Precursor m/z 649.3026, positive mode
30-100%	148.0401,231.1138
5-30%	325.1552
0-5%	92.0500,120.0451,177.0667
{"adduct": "[2M+H]+", "formula": "C19H20N2O3", "fragments": "325.1552 C19H21N2O3+; 231.1138 C13H15N2O2+; 148.0401 C8H6NO2+", "smiles": "NC(=O)c1cccc(C(=O)N2CCC(Oc3ccccc3)CC2)c1", "instrument": "Bruker timsTOF Pro 2", "collision_energy": "60 eV", "ccs": "264.7"}
